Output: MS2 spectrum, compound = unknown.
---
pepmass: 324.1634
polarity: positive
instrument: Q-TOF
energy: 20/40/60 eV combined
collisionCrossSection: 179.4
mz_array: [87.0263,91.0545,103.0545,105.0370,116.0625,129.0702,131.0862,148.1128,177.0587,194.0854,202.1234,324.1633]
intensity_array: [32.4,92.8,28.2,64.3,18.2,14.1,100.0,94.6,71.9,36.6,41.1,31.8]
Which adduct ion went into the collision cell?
[M+H]+
MONOISOTOPIC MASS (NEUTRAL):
323.1555
Key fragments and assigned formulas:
202.1234 C13H16NO+; 194.0854 C7H16NO3S+; 177.0587 C7H13O3S+; 148.1128 C10H14N+; 131.0862 C10H11+; 105.0370 C4H9OS+; 91.0545 C7H7+; 87.0263 C4H7S+
Elemental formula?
C17H25NO3S
Structural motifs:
amide; benzene ring
Putative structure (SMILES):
CC(C)CS(=O)(=O)CCC(=O)NCC1(c2ccccc2)CC1
